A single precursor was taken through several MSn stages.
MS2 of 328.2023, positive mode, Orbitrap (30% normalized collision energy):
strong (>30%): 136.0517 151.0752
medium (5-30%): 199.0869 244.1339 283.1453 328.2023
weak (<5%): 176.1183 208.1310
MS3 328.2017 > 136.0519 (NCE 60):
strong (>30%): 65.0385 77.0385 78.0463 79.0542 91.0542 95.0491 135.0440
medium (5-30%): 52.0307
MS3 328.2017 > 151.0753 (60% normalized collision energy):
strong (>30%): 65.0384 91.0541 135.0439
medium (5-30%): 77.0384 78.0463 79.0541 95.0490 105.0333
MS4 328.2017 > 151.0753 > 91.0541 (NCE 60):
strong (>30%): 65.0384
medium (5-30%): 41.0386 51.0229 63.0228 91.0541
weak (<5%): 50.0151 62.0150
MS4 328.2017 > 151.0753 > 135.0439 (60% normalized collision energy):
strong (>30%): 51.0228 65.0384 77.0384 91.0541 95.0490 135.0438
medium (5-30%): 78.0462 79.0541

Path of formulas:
C19H26N3O2+ -(C11H18N3)-> C8H8O2+
C19H26N3O2+ -(C10H15N3)-> C9H11O2+ -(C2H4O2)-> C7H7+
C19H26N3O2+ -(C10H15N3)-> C9H11O2+ -(CH4)-> C8H7O2+
{"adduct": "[M+H]+", "formula": "C19H25N3O2", "smiles": "COc1cccc(CN2CCN(Cc3cccnc3)CC2)c1OC"}
